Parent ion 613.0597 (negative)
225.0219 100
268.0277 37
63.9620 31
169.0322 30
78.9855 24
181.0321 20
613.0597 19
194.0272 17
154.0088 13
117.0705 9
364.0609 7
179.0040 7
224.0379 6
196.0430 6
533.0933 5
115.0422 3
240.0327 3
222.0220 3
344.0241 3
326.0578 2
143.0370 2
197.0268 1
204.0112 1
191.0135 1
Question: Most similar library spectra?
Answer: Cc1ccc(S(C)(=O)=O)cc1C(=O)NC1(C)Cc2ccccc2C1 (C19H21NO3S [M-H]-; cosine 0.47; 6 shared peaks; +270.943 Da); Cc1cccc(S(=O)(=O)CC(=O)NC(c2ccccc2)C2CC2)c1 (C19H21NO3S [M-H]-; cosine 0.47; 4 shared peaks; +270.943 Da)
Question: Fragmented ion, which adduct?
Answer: [M-H]-
Question: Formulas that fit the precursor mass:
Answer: C29H24Cl2N2O7S (-1.9 ppm), C22H23ClF4N4O6S2 (-2.3 ppm), C38H16FN2O2PS (+2.5 ppm); 584 CHNOPSFCl formulas within 5 ppm
Question: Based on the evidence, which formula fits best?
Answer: C29H24Cl2N2O7S
Question: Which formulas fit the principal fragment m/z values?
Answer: 268.0277 C11H10NO5S-; 181.0321 C9H9O2S-; 169.0322 C8H9O2S-; 78.9855 CH3O2S-; 63.9620 O2S-
Question: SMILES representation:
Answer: CS(=O)(=O)c1cccc(CC(NC(=O)c2c(Cl)cc3c(c2Cl)CCN(C(=O)c2ccc4ccoc4c2)C3)C(=O)O)c1
Question: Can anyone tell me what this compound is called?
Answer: Lifitegrast
Question: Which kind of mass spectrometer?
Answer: Orbitrap ID-X
Question: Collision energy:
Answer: NCE 20/30/60 merged
